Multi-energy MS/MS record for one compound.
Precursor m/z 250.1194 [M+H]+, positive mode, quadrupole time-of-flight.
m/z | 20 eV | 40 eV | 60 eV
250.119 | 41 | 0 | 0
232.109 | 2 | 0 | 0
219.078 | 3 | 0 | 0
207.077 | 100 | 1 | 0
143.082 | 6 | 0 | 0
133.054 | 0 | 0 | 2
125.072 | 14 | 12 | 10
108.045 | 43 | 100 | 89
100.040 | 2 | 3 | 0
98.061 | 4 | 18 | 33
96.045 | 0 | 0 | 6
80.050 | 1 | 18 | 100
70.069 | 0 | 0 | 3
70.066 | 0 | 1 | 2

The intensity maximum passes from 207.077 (C10H11N2O3+) at low energy to 80.050 (C5H6N+) at high energy.
FORMULA: C12H15N3O3
SMILES: CN1CC(C(=O)NCc2ncccc2O)CC1=O
